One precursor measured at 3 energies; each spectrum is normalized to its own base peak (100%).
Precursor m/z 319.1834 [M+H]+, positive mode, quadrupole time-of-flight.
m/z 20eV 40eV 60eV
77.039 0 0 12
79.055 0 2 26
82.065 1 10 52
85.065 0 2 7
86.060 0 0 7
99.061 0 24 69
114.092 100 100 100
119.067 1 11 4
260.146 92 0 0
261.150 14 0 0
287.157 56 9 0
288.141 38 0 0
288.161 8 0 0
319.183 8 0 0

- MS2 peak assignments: 288.141 C14H20F2NO3+, 287.157 C14H21F2N2O2+, 260.146 C13H20F2NO2+, 119.067 C6H9F2+, 114.092 C6H12NO+, 99.061 C6H8F+, 82.065 C5H8N+, 79.055 C6H7+
- What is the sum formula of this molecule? C15H24F2N2O3
- Give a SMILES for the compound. CNC(=O)C1(COC)CCCN1C(=O)C1CCC(F)(F)CC1
- Annotated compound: 1-(4,4-difluorocyclohexanecarbonyl)-2-(methoxymethyl)-N-methylpyrrolidine-2-carboxamide
